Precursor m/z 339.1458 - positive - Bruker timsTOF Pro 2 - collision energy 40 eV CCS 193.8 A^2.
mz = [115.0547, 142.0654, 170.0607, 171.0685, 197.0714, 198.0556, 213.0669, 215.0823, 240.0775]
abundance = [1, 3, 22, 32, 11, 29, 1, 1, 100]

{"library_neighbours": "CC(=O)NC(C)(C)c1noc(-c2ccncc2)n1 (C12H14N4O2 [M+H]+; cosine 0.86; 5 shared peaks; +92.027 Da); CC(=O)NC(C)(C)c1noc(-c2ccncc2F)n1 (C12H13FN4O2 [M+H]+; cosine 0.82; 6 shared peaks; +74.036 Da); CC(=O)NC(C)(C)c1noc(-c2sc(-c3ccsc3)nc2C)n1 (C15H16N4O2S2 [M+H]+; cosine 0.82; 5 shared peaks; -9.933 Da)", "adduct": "[M+H]+", "formula": "C18H18N4O3", "fragments": "240.0775 C13H10N3O2+, 170.0607 C11H8NO+, 142.0654 C10H8N+", "smiles": "CC(=O)NC(C)(C)c1noc(-c2cccc(Oc3ccncc3)c2)n1"}
